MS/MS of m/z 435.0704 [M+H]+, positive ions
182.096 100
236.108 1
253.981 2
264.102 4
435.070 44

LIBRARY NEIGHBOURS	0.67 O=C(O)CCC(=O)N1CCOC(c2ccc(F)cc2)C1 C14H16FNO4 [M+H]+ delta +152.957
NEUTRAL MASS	434.0630
FORMULA	C23H19BrN2O2
FRAGMENTS	264.102 C17H14NO2+; 182.096 C13H12N+
RDBE	15
GROUPS	amide, lactam, benzene ring, aryl bromide
SMILES	O=C(Nc1ccccc1Br)C1CC(=O)N(c2ccc3c4c(cccc24)CC3)C1
INSTRUMENT	Orbitrap ID-X
COLLISION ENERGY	NCE 20
